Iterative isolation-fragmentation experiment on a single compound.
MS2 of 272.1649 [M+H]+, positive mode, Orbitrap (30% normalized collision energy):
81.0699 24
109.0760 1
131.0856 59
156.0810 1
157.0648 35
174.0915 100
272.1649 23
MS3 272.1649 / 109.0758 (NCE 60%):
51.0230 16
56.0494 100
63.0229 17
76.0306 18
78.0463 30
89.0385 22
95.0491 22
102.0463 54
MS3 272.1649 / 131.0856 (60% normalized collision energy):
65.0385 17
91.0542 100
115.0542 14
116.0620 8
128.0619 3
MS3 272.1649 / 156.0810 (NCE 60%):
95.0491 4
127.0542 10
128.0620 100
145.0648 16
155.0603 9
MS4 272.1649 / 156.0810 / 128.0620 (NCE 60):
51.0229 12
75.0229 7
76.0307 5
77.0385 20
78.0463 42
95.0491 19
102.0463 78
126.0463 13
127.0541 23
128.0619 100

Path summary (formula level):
C17H22NO2+, minus C7H11NO2 gives C10H11+
C17H22NO2+, minus C6H12O2 gives C11H10N+, minus CH2N gives C10H8+
FORMULA	C17H21NO2
SMILES	O=C(NC1CCC(O)CC1)c1ccc2c(c1)CCC=C2
